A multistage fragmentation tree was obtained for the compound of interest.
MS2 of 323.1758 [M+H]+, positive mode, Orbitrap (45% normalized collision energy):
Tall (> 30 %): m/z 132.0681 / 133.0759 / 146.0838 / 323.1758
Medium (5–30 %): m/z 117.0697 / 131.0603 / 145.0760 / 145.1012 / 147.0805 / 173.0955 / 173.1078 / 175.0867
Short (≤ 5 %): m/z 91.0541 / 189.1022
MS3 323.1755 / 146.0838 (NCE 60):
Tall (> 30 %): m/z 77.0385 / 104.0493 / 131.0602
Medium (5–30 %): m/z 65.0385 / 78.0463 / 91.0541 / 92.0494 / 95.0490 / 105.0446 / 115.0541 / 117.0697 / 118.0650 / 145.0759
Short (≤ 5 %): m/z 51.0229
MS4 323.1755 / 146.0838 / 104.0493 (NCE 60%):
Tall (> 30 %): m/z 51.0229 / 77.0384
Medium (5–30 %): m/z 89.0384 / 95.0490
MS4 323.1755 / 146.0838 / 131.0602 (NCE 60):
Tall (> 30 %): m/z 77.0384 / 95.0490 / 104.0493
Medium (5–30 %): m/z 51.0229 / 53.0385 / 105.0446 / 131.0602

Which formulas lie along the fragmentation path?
C20H23N2O2+, minus C11H13O2 gives C9H10N2+, minus C2H4N gives C7H6N+
C20H23N2O2+, minus C11H13O2 gives C9H10N2+, minus CH3 gives C8H7N2+
- Which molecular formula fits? C20H22N2O2
- SMILES: Cc1nc2ccccc2n1CC(O)COc1ccc2c(c1)CCC2
